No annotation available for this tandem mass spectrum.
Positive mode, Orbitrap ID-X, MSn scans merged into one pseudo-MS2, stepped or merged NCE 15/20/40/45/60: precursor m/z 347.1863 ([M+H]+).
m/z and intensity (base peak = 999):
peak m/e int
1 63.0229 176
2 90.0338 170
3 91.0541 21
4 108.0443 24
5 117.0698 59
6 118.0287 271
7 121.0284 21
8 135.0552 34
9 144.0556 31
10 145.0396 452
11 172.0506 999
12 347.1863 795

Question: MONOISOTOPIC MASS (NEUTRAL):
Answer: 346.1794
Question: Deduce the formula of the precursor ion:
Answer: C21H23N4O+
Question: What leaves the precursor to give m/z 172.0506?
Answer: C12H17N
Question: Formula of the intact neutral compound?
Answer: C21H22N4O
Question: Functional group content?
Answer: amide, benzene ring, piperidine
Question: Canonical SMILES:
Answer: c1ccc(C2(C)CCN(C(=O)c3ccc(-n4cncn4)cc3)CC2)cc1
